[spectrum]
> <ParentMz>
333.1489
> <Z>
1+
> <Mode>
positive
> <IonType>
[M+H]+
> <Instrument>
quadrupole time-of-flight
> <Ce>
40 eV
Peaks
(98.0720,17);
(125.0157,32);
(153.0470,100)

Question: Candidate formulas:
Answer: C10H23F2N4O4P (-2.6 ppm), C17H21ClN4O (+3.7 ppm), C10H18ClFN10 (+8.4 ppm); 58 CHNOPSFCl formulas within 10 ppm
Question: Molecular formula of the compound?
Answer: C17H21ClN4O
Question: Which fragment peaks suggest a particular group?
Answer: 125.0157 = chlorobenzyl
Question: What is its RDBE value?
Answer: 9
Question: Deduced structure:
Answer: Cc1nc(C)n(C2CN(C(=O)C(C)(C)c3cccc(Cl)c3)C2)n1
Question: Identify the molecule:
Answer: 2-(3-chlorophenyl)-1-[3-(3,5-dimethyl-1H-1,2,4-triazol-1-yl)azetidin-1-yl]-2-methylpropan-1-one
